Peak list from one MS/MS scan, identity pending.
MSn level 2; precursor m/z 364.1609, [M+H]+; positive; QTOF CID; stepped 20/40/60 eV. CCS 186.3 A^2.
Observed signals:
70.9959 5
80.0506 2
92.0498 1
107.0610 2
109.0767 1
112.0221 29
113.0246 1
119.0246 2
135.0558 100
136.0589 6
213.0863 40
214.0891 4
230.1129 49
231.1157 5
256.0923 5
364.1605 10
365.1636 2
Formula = C17H22FN5OS
Smiles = Cc1cncc(NC(=O)NCC2CC(F)CN2Cc2csc(C)n2)c1
